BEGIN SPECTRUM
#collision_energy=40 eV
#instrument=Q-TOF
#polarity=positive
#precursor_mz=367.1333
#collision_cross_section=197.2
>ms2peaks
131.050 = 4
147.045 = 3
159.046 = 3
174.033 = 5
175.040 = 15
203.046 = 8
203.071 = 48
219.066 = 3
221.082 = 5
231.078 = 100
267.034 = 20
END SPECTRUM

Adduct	[M+H]+
Formula	C17H22N2O5S
Smiles	CCOC(=O)c1oc2ccc(S(=O)(=O)N3CCCC(N)C3)cc2c1C
Name	ethyl 5-[(3-aminopiperidin-1-yl)sulfonyl]-3-methyl-1-benzofuran-2-carboxylate
